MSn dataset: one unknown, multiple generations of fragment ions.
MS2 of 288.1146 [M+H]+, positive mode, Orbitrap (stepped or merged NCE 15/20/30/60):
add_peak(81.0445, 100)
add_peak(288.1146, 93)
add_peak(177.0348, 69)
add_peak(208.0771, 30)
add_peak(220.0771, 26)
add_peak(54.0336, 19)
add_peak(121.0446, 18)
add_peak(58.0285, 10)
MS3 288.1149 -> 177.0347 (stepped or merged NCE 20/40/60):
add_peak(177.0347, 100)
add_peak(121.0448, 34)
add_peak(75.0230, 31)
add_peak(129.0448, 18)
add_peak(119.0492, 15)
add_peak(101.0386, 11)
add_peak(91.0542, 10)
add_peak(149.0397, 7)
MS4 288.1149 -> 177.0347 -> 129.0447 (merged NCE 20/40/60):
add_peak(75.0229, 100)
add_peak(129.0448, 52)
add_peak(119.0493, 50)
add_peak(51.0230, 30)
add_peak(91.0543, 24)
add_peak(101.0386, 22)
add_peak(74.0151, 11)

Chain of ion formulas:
C15H15FN3O2+ -(C5H9N3)-> C10H6FO2+
- Candidate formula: C15H14FN3O2
- Assigned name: 5-fluoro-N,3-dimethyl-N-[(1H-pyrazol-4-yl)methyl]-1-benzofuran-2-carboxamide
- Structure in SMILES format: N(C)(Cc1cn[nH]c1)C(=O)c1oc2ccc(F)cc2c1C
